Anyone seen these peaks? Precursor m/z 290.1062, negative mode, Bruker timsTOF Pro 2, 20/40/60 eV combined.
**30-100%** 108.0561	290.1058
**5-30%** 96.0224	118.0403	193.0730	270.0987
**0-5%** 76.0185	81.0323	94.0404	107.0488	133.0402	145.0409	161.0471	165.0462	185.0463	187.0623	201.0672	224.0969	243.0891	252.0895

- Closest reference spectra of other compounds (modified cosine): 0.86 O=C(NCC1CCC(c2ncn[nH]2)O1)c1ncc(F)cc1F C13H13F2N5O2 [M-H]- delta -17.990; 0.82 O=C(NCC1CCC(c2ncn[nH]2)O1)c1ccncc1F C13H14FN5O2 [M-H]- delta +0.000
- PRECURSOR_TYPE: [M-H]-
- How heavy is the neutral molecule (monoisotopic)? 291.1132
- What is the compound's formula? C13H14FN5O2
- In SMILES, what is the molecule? O=C(NCC1CCC(c2ncn[nH]2)O1)c1ncccc1F
